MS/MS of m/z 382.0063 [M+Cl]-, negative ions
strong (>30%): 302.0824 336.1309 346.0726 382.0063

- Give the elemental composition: C14H14BrN5O
- Tentative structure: Cc1cc(-c2ccc(CNc3nnnn3C)o2)ccc1Br
- Compound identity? N-{[5-(4-bromo-3-methylphenyl)furan-2-yl]methyl}-1-methyl-1H-tetrazol-5-amine
- Instrument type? Orbitrap ID-X
- Energy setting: stepped or merged NCE 15/20/60
